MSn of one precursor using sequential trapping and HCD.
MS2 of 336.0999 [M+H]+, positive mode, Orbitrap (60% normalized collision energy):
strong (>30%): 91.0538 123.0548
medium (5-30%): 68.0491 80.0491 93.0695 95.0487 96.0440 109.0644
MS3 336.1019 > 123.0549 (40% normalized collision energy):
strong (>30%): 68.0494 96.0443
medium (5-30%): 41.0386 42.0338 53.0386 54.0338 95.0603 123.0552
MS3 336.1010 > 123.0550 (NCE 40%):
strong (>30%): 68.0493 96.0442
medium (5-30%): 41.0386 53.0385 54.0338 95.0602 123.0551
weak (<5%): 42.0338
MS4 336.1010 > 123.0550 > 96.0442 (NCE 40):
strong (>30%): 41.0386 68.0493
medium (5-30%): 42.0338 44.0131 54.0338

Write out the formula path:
C15H18N3O4S+ -(C9H11NO3S)-> C6H7N2O+ -(CHN)-> C5H6NO+
Formula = C15H17N3O4S
Smiles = COc1ccc(C)cc1S(=O)(=O)N1CCc2nc[nH]c(=O)c2C1
